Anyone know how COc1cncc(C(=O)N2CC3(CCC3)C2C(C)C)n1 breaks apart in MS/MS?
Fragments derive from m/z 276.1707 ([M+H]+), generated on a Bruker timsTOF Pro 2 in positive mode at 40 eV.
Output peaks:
79.029;39 [C4H3N2+], 79.054;67 [C6H7+], 81.070;243 [C6H9+], 82.029;28, 95.086;29 [C7H11+], 109.040;999 [C5H5N2O+], 123.117;62 [C9H15+], 127.051;21, 137.035;124 [C6H5N2O2+]
Ion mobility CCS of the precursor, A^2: 164.7
